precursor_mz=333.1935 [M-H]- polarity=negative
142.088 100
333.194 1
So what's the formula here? C17H26N4O3. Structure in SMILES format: Cc1cn2c(n1)C(CNC(=O)N1CC(C)CC(C(=O)O)C1)CCC2. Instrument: Bruker timsTOF Pro 2. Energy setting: stepped 20/40/60 eV. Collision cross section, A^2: 181.3.
